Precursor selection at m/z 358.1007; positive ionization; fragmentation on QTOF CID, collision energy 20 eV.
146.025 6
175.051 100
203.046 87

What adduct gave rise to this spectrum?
[M+H]+
Neutral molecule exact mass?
357.0925
Candidate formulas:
C10H20N3O9P (-0.8 ppm), C18H13F2N3O3 (+2.6 ppm), C23H16ClNO (+3.9 ppm); 103 CHNOPSFCl formulas within 10 ppm
Composition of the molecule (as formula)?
C18H13F2N3O3
The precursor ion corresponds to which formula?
C18H14F2N3O3+
What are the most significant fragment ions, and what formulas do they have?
203.046 C10H7N2O3+
Assigned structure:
O=C(Cn1c(=O)[nH]c2ccccc2c1=O)N1CCc2c(F)cc(F)cc21
